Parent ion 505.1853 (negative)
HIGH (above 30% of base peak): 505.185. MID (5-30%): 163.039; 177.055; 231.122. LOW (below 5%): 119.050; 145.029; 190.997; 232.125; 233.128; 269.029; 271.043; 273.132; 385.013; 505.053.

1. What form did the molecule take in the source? [M-H]-
2. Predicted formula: C29H30O8
3. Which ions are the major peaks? 177.055 C10H9O3-, 163.039 C9H7O3-, 145.029 C9H5O2-
4. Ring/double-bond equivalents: 15
5. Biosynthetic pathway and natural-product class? Shikimates and Phenylpropanoids > Lignans
6. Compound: Lariciresinol p-coumarate
7. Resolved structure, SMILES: COc1cc(CC2COC(c3ccc(O)c(OC)c3)C2COC(=O)C=Cc2ccc(O)cc2)ccc1O
8. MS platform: Orbitrap ID-X
9. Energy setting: NCE 20
